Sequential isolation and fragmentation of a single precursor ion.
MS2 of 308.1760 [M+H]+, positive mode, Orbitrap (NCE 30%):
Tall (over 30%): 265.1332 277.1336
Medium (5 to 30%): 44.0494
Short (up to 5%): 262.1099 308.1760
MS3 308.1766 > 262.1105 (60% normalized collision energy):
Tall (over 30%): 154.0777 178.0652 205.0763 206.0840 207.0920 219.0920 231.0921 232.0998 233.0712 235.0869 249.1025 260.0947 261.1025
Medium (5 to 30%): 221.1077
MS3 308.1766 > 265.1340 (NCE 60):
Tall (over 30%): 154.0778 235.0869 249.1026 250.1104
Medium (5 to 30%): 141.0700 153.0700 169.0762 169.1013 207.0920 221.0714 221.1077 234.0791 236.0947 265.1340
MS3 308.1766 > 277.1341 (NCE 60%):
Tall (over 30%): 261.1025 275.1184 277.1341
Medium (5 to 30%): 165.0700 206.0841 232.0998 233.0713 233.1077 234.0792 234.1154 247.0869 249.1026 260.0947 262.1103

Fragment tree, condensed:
C19H22N3O+ -(C2H8N)-> C17H14N2O+
C19H22N3O+ -(C2H5N)-> C17H17N2O+
C19H22N3O+ -(CH5N)-> C18H17N2O+
{"formula": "C19H21N3O", "smiles": "CN1CCC(=C2c3ccccc3CCn3c(C=O)cnc32)CC1", "name": "Alcaftadine"}
